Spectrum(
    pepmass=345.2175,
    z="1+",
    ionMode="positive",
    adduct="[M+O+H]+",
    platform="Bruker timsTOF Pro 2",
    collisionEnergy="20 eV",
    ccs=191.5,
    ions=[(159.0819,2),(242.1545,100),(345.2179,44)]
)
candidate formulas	C20H28N2O2 (+0.7 ppm), C17H29FN2O3 (-2.8 ppm), C15H28F4N2O (+4.7 ppm), C10H29FN8OS (-4.9 ppm); 19 CHNOPSFCl formulas within 10 ppm
formula	C20H28N2O2
fragments	242.1545 C16H20NO+
smiles	c1c(C(=O)NC2CCCC2N2CCC(O)C2)cccc1C1CCC1
